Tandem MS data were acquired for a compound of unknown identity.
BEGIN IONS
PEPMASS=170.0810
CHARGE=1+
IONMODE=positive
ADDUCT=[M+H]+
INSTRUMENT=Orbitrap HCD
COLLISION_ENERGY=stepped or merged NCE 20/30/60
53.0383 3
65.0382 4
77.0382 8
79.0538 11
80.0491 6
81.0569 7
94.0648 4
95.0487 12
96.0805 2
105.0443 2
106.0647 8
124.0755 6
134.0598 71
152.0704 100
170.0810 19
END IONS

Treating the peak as [M+H]+ leaves a neutral of 170.0810 - 1.0073 = 169.0737 Da.
Only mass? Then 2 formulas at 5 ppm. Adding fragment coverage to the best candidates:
C6H13F2NS +0.3 ppm, 0%
C8H11NO3 -1.0 ppm, 70%
m/z 152.0704 -> C8H10NO2+ (from C8H11NO3); no match within C6H13F2NS.
The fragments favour C8H11NO3 (-1.0 ppm; RDBE 4).
Proposed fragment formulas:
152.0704 C8H10NO2+, loss of water (H2O)
134.0598 C8H8NO+, loss of two waters (H4O2)
124.0755 C7H10NO+, loss of CH2O2
106.0647 C7H8N+, loss of CH4O3
94.0648 C6H8N+, loss of C2H4O3
81.0569 C5H7N+, loss of C3H5O3
80.0491 C5H6N+, loss of C3H6O3
The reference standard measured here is pyridoxine, C8H11NO3, Cc1ncc(CO)c(CO)c1O.
Producer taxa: Homo sapiens, Escherichia coli
